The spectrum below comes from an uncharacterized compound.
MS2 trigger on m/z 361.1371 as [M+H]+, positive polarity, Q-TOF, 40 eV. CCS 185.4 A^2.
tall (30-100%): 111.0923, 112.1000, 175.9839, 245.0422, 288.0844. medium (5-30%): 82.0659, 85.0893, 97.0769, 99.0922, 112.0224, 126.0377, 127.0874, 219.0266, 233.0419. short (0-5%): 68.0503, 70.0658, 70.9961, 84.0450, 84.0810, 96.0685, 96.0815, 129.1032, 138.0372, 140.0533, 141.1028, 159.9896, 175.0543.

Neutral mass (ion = [M+H]+): 361.1371 - 1.0073 = 360.1298 Da.
10 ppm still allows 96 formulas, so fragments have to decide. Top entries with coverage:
C14H21F5N2OS +1.0 ppm, 89%
C12H18F2N8OS +1.6 ppm, 100%
C14H24N4O3S2 +2.3 ppm, 100%
C11H20ClF3N6O2 +2.7 ppm, 100%
C10H20F3N6O3P +3.2 ppm, 100%
Rather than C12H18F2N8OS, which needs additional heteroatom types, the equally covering C14H24N4O3S2 is selected (+2.3 ppm, RDBE 5).
How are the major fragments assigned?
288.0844 C11H18N3O2S2+, loss of C3H7NO
245.0422 C9H13N2O2S2+, loss of C5H12N2O
175.9839 C5H6NO2S2+, loss of C9H19N3O
112.1000 C6H12N2+, loss of C8H13N2O3S2
111.0923 C6H11N2+, loss of C8H14N2O3S2
Substructure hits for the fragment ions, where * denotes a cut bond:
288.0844 *CN1CCCN(S(=O)(=O)c2sc(C)nc2C)CC1
175.9839 *S(=O)(=O)c1sc(C)nc1C
112.1000 *CN1CCCN(*)CC1
111.0923 *CN1CCCN(*)CC1
Spectrum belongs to 2-{4-[(2,4-dimethyl-1,3-thiazol-5-yl)sulfonyl]-1,4-diazepan-1-yl}-N-ethylacetamide (C14H24N4O3S2); structure given as CCNC(=O)CN1CCCN(S(=O)(=O)c2sc(C)nc2C)CC1.
